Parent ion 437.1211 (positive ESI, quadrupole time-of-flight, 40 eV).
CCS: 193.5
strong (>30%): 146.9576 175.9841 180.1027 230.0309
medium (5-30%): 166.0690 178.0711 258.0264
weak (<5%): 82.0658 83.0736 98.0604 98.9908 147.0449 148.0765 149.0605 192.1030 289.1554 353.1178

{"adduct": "[M+H]+", "formula": "C20H24N2O5S2", "fragments": "230.0309 C9H12NO2S2+, 180.1027 C10H14NO2+, 146.9576 C4H3O2S2+", "smiles": "CN(CC1COc2ccccc2O1)C(=O)C1CCCN(S(=O)(=O)c2cccs2)C1"}
